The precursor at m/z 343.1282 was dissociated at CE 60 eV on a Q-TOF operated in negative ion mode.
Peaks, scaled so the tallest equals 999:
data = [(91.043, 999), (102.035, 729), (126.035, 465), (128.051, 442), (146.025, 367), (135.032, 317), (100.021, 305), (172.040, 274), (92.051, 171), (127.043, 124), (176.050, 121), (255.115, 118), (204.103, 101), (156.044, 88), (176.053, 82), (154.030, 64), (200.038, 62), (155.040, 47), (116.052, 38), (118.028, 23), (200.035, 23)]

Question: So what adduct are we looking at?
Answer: [M-H]-
Question: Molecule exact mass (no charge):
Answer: 344.1348
Question: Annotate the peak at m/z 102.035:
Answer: C7H4N-
Question: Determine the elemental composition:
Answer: C16H19F3N2O3
Question: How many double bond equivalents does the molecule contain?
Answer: 7
Question: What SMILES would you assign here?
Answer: O=C(CCC(F)(F)F)Nc1ccc(C(=O)OC2CCNCC2)cc1
